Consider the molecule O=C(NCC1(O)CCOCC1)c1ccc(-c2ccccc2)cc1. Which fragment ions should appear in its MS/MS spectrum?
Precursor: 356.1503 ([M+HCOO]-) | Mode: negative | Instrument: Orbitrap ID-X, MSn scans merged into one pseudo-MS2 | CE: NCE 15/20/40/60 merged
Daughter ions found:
BIG PEAKS (above 30% of base peak) | 310.145
MID-SIZE PEAKS (5-30%) | 41.998, 44.998, 153.071, 196.077, 210.092, 262.124
SMALL PEAKS (below 5%) | 69.035, 183.081, 208.077, 252.103, 264.103
